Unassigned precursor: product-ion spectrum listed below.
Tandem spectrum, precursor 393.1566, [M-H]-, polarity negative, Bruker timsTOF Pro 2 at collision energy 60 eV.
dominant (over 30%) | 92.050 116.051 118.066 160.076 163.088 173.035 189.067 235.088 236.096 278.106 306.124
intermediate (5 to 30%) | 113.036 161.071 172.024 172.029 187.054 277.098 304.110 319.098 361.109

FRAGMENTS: 278.106 C17H14N2O2-, 235.088 C15H11N2O-, 116.051 C8H6N-
FORMULA: C21H22N4O4
RDBE: 13
NAME: 1-acetyl-N-{3-[(carbamoylmethyl)(methyl)carbamoyl]phenyl}-2,3-dihydro-1H-indole-5-carboxamide
SMILES: CC(=O)N1CCc2cc(C(=O)Nc3cccc(C(=O)N(C)CC(N)=O)c3)ccc21
